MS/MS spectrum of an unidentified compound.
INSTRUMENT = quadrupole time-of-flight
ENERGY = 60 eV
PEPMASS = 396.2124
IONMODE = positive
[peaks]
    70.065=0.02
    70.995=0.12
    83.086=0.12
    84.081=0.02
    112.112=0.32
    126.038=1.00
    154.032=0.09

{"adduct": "[M+H]+", "neutral_mass": "395.2043", "precursor_ion": "C20H31FN3O2S+", "fragments": "154.032 C7H8NOS+; 126.038 C6H8NS+; 112.112 C7H14N+; 83.086 C6H11+", "formula": "C20H30FN3O2S", "smiles": "CCc1nc(CC(=O)N2CCC(NC(=O)C3(CF)CCC3)C(C)(C)C2)cs1"}
